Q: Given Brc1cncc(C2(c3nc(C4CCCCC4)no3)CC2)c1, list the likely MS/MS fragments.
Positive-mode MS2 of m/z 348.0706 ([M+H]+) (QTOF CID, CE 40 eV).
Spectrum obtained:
(116.0497 14)
(117.0577 100)
(195.9764 50)
(223.9711 8)
(265.9919 4)
Ion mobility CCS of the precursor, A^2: 184.1
